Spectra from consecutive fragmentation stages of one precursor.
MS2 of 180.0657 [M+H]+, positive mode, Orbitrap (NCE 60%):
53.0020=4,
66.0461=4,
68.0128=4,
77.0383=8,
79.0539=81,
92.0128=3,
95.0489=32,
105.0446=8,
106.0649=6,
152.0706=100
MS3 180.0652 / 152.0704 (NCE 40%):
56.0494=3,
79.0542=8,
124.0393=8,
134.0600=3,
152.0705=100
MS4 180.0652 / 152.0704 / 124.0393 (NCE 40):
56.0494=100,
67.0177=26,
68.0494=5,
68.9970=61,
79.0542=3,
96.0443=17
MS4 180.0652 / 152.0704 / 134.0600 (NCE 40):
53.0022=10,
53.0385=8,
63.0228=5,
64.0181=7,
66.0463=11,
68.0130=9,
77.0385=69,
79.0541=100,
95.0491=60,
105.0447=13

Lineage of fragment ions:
C9H10NO3+, minus CO gives C8H10NO2+, minus C2H4 gives C6H6NO2+
C9H10NO3+, minus CO gives C8H10NO2+, minus H2O gives C8H8NO+
Which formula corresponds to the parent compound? C9H9NO3
Predicted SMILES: O=C(O)c1cc2c(cn1)OCCC2
Assigned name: 2H,3H,4H-pyrano[2,3-c]pyridine-6-carboxylic acid
